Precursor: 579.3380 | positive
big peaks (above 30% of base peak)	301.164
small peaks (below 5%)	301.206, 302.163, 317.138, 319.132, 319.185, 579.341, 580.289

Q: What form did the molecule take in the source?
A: [2M+Na]+
Q: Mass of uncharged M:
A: 278.1743
Q: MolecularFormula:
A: C14H22N4O2
Q: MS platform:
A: Bruker timsTOF Pro 2
Q: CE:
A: 20 eV
Q: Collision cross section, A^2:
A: 231.3
